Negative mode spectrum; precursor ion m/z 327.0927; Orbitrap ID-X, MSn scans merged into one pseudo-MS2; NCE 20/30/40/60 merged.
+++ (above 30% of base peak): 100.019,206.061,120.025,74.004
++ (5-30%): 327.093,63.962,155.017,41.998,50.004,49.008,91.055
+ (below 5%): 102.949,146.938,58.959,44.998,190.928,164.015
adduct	[M-H]-
neutral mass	328.1012
candidate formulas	C8H17F5N4O2S (+2.3 ppm), C14H23Cl2FO3 (-2.6 ppm), C13H14F6N2O (-3.2 ppm), C21H13FN2O (-3.7 ppm); 31 CHNOPSFCl formulas within 5 ppm
formula	C21H13FN2O
diagnostic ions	41.998 = cyanate
groups	amide; nitrile; benzene ring; aryl fluoride
smiles	N#Cc1ccc(C(=O)Nc2ccc3c(c2)Cc2ccccc2-3)c(F)c1
